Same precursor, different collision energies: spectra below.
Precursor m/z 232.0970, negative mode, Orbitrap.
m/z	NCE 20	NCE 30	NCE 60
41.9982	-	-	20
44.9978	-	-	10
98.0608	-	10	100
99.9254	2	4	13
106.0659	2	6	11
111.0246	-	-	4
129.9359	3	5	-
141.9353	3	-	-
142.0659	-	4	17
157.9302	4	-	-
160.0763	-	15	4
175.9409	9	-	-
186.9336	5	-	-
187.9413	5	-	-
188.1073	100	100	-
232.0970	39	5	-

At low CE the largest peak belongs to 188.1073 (C12H14NO-); by high CE, 98.0608 (C5H8NO-) is largest.
Which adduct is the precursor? [M-H]-. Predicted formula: C13H15NO3. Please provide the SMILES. Cc1ccc(C(=O)O)cc1NC(=O)C1CCC1.
